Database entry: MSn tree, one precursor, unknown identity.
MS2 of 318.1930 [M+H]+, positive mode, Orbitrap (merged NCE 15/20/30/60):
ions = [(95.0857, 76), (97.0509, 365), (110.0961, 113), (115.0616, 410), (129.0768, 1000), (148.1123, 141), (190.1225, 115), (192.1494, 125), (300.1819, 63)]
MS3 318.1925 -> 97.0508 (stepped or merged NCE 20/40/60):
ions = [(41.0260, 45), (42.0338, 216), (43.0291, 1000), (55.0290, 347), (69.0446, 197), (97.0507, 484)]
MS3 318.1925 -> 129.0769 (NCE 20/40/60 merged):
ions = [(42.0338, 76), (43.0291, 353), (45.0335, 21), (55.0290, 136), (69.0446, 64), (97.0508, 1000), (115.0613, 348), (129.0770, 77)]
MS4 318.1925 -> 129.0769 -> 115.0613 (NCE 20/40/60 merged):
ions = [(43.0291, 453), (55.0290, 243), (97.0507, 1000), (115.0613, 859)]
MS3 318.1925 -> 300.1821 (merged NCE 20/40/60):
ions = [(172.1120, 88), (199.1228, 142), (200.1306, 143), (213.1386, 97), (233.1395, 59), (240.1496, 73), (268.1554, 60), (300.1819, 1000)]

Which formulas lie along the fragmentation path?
C16H24N5O2+ -(C13H19NO2)-> C3H5N4+
C16H24N5O2+ -(C12H15NO)-> C4H9N4O+ -(CH2)-> C3H7N4O+
C16H24N5O2+ -(H2O)-> C16H22N5O+
1. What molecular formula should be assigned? C16H23N5O2
2. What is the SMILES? COCc1nc(NC(=O)CC2(n3cccc3)CCCCC2)n[nH]1
